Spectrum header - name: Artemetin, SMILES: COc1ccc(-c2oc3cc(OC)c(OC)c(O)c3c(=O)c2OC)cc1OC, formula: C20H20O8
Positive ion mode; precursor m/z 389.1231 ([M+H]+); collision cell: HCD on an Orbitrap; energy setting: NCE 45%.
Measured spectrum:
(297.0758, 12); (313.0709, 52)
(325.0708, 33); (328.0942, 14)
(331.0812, 100); (341.0655, 26)
(355.0808, 15); (356.0889, 56)
(359.0760, 59); (373.0918, 63)
(374.0994, 12); (389.1233, 33)
